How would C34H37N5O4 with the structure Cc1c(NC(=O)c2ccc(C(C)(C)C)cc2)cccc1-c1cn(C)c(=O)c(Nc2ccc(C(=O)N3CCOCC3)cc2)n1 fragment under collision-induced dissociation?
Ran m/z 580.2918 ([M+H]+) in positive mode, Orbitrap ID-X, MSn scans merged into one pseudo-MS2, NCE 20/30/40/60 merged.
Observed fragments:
91.054	11	C7H7+
105.070	12
117.070	9	C9H9+
118.078	12	C9H10+
146.073	9	C10H10O+
161.096	100	C11H13O+
465.229	9	C29H29N4O2+
511.234	43
